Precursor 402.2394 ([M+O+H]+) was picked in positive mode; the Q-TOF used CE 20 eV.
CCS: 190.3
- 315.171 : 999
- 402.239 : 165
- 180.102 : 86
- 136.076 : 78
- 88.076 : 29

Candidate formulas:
C22H31N3O3 (+1.7 ppm), C12H32FN9O2S (-3.0 ppm), C15H28FN9O2 (+5.7 ppm); 45 CHNOPSFCl formulas within 10 ppm
Q: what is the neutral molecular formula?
C22H31N3O3
Fragmentation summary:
315.171 C18H23N2O3+, 180.102 C10H14NO2+, 136.076 C8H10NO+
What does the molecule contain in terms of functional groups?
amide, lactam, methoxy, tertiary amine, benzene ring, piperidine, pyrrolidine
Assigned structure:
COc1ccccc1N1CC(C(=O)N2CCC(C)(N3CCCC3)CC2)CC1=O
